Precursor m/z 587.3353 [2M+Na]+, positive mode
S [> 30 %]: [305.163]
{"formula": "C18H22N2O", "instrument": "Bruker timsTOF Pro 2", "collision_energy": "20 eV", "ccs": "237.3"}
